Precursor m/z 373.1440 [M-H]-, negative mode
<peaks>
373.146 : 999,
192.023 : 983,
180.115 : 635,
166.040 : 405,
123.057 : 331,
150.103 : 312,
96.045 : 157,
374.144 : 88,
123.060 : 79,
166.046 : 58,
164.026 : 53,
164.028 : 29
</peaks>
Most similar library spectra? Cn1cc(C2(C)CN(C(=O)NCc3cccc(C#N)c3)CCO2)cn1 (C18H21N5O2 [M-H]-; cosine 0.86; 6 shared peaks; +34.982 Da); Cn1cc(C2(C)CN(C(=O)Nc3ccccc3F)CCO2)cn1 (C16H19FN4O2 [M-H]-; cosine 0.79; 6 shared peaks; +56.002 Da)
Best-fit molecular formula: C19H23ClN4O2
What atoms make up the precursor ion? C19H22ClN4O2-
Peak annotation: 166.046 C9H9ClN-, 123.057 C6H7N2O-, 96.045 C5H6NO-
What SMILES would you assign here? Cn1cc(C2(C)CN(C(=O)NC3CC3c3ccc(Cl)cc3)CCO2)cn1
Instrument: Bruker timsTOF Pro 2
CE: stepped 20/40/60 eV
CCS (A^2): 192.5
